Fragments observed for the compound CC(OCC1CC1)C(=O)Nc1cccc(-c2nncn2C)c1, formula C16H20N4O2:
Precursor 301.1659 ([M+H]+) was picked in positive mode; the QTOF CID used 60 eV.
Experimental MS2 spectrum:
91.0547,40%|92.0500,18%|104.0496,8%|116.0497,8%|117.0577,39%|118.0656,25%|131.0609,9%|145.0769,12%|146.0716,11%|147.0788,11%|158.0716,24%|159.0794,25%|159.0923,12%|171.0663,8%|174.1035,10%|175.0984,34%|185.0823,16%|186.0889,10%|201.1140,100%
